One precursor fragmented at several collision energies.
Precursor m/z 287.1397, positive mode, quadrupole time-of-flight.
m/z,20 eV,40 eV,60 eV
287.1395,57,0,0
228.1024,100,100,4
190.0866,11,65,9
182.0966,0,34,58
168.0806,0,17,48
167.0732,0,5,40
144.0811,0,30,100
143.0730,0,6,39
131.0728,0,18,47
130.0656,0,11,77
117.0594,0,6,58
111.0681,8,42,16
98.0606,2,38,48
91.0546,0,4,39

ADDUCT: [M+H]+
FRAGMENTS: 190.0866 C11H12NO2+; 144.0811 C10H10N+; 143.0730 C10H9N+; 131.0728 C9H9N+; 130.0656 C9H8N+; 117.0594 C8H7N+; 111.0681 C6H9NO+; 98.0606 C5H8NO+
FORMULA: C16H18N2O3
SMILES: Cc1nc(C)c(CN2CCCc3c(C(=O)O)cccc32)o1
